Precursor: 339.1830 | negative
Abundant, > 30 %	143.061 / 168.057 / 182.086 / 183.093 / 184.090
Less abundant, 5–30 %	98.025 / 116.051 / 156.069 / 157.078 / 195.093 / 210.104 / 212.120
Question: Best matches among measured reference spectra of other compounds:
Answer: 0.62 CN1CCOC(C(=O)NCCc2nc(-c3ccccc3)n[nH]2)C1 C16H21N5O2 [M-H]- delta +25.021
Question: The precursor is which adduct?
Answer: [M-H]-
Question: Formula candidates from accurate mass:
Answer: C19H24N4O2 (+1.0 ppm), C12H21FN10O (+5.6 ppm), C15H30ClFN2O3 (-7.7 ppm); 38 CHNOPSFCl formulas within 10 ppm
Question: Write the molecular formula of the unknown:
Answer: C19H24N4O2
Question: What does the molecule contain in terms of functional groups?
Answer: amide, benzene ring, pyrrolidine, imidazole
Question: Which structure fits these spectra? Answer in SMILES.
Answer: CCNC(=O)CCC(=O)N1CCCC1c1nc(-c2ccccc2)c[nH]1
Question: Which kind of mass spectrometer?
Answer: Bruker timsTOF Pro 2
Question: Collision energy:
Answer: 60 eV
Question: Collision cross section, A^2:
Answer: 184.3
